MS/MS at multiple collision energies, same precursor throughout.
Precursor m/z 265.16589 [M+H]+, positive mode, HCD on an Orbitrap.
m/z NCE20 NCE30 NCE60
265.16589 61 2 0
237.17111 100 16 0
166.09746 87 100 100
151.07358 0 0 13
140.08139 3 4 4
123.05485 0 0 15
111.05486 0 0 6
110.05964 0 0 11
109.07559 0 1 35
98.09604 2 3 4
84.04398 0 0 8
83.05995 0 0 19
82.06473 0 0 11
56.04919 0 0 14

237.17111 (C12H21N4O+) rules the low-energy spectrum, and 166.09746 (C8H12N3O+) rules the high-energy one.
fragments	237.17111 C12H21N4O+, 166.09746 C8H12N3O+, 151.07358 C7H9N3O+, 123.05485 C6H7N2O+, 110.05964 C6H8NO+, 109.07559 C6H9N2+, 83.05995 C4H7N2+, 82.06473 C5H8N+
formula	C13H20N4O2
smiles	CCCC1C(=O)NCCN1c1nc(C)cc(OC)n1
